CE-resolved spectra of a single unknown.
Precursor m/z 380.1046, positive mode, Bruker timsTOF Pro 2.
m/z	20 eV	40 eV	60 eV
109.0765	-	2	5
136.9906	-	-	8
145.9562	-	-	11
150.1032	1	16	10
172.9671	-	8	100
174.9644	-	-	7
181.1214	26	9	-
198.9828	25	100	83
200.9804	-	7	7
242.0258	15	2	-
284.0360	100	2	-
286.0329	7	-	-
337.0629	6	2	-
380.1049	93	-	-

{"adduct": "[M+H]+", "formula": "C17H19Cl2N5O", "smiles": "[nH]1nc(C)c(C2COCCN2Cc2cn3cc(Cl)cc(Cl)c3n2)c1C"}
